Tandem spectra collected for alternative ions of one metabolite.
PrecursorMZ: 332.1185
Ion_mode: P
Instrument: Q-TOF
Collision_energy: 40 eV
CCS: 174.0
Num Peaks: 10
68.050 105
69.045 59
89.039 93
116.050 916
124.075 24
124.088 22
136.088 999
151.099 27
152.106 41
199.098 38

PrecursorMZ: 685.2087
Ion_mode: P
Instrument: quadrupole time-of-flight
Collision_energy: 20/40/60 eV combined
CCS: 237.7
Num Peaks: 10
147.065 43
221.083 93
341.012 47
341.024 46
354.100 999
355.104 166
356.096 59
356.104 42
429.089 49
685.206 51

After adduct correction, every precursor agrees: 331.1112 from 332.1185 as [M+H]+, 331.1097 from 685.2087 as [2M+Na]+.
Q: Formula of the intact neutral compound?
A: C15H17N5O2S
Q: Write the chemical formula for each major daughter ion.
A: from the [M+H]+ precursor, 136.088 C7H10N3+, 116.050 C8H6N+, 89.039 C7H5+, 68.050 C4H6N+
Q: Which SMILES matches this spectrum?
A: c1(CS(=O)(=O)NC2CCCn3nc(C)nc32)cccc(C#N)c1
